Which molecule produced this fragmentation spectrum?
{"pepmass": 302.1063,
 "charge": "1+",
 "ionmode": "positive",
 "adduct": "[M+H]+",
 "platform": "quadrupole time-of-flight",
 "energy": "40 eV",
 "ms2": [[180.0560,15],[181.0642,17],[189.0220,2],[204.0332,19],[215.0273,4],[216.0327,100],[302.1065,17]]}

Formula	C16H16ClN3O
Smiles	c12cccc(Cl)c1ncc(C#N)c2N1CCC(O)C(C)C1
